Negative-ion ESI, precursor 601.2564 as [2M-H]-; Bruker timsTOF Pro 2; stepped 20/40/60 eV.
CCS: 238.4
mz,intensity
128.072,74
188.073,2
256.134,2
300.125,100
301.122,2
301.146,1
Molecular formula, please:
C17H19NO4
Molecular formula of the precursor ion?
C34H37N2O8-
What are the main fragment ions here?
300.125 C17H18NO4-; 128.072 C6H10NO2-
Identify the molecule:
3-methyl-1-[2-(6-methyl-1-benzofuran-3-yl)acetyl]pyrrolidine-3-carboxylic acid
What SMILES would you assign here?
C1(C)(C(=O)O)CCN(C(=O)Cc2coc3cc(C)ccc23)C1
